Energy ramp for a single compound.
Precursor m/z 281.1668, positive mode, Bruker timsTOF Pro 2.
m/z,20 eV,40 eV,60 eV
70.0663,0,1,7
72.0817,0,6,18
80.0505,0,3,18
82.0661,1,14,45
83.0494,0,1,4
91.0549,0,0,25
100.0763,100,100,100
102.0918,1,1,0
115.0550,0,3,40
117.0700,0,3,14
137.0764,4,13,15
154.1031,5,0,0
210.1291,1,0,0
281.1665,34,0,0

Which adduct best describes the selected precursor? [M+H]+. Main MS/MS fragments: 137.0764 C9H10F+, 117.0700 C9H9+, 100.0763 C5H10NO+, 82.0661 C5H8N+, 72.0817 C4H10N+. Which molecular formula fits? C15H21FN2O2. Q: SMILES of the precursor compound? Cc1cc(F)ccc1CCNC(=O)C1NCCOC1C.
